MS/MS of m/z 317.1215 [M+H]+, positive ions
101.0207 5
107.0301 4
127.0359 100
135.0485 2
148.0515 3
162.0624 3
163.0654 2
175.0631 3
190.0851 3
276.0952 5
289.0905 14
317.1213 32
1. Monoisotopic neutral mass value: 316.1136
2. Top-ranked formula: C16H14F2N4O
3. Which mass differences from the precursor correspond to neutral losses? C2H4 (ethylene) to 289.0905
4. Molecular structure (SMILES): n1cnc(N(Cc2c(F)cccc2F)C2CC2)c2c(C)noc12
5. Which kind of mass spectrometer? Bruker timsTOF Pro 2
6. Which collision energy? 20/40/60 eV combined
7. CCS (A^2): 164.9
